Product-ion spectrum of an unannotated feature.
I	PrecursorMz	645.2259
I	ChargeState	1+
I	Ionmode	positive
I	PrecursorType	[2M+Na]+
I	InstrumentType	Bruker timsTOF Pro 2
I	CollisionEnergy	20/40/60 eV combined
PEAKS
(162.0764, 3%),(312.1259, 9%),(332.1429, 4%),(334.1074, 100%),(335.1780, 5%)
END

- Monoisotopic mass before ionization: 311.1182
- Precursor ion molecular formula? C32H28F2N10NaO2+
- What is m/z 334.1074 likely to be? C16H14FN5NaO+
- What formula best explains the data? C16H14FN5O
- Structure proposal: c1(CCC(=O)Nc2nnc(-c3ccccn3)[nH]2)ccccc1F
- State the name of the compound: 3-(2-fluorophenyl)-N-[5-(pyridin-2-yl)-4H-1,2,4-triazol-3-yl]propanamide
